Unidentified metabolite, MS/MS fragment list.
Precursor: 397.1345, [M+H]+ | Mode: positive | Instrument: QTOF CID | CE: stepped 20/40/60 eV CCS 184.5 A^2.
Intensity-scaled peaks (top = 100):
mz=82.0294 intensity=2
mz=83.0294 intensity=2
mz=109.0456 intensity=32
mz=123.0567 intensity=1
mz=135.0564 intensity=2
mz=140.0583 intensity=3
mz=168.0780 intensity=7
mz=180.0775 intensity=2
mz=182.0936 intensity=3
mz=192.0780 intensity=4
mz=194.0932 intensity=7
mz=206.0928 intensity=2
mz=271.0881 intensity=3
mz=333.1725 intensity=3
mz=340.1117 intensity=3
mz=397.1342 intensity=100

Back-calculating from [M+H]+, 397.1345 - 1.0073 yields a neutral mass of 396.1272 Da.
Of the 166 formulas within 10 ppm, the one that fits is C17H21FN4O4S (+1.2 ppm, RDBE 9).
Interpreting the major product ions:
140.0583 C6H8N2O2+, loss of C11H14FN2O2S
109.0456 C7H6F+, loss of C10H16N4O4S; fluorobenzyl
Solution: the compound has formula C17H21FN4O4S and SMILES C1C(NS(=O)(=O)Cc2ccccc2F)CCN1c1cc(=O)n(C)c(=O)n1C.
